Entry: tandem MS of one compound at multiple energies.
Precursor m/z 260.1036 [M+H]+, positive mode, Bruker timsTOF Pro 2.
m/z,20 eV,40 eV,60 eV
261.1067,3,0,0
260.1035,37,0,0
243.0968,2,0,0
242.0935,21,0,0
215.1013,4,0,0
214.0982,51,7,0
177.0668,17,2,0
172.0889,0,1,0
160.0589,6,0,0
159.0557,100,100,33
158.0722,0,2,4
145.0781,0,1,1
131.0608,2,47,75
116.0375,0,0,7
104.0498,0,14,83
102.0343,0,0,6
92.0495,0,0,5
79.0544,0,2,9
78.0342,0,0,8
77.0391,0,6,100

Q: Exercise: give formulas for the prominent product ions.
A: 242.0935 C13H12N3O2+; 214.0982 C12H12N3O+; 159.0557 C9H7N2O+; 131.0608 C8H7N2+
Q: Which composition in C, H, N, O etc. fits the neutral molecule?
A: C13H13N3O3
Q: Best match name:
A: 1-{7-methylimidazo[1,2-a]pyridine-2-amido}cyclopropane-1-carboxylic acid
Q: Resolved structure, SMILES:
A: Cc1ccn2cc(C(=O)NC3(C(=O)O)CC3)nc2c1
